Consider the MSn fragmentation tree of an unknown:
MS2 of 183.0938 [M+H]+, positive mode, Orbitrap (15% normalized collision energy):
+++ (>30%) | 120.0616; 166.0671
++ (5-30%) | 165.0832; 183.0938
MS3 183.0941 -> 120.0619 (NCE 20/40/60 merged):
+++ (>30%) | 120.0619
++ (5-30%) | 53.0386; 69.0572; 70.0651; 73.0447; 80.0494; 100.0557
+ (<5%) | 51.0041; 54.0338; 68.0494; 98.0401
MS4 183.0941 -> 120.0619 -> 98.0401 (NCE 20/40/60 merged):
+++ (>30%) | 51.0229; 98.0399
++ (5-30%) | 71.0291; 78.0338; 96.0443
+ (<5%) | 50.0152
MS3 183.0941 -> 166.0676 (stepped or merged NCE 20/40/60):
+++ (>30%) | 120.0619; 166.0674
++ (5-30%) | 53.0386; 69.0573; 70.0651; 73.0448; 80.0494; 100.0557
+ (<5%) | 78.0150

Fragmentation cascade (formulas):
C6H13F2N2O2+ -(CH5NO2)-> C5H8F2N+ -(FH3)-> C5H5FN+
C6H13F2N2O2+ -(H3N)-> C6H10F2NO2+
{"formula": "C6H12F2N2O2", "class": "Organic acids and derivatives > Carboxylic acids and derivatives > Amino acids, peptides, and analogues", "smiles": "NCCCC(N)(C(=O)O)C(F)F", "name": "Eflornithine"}
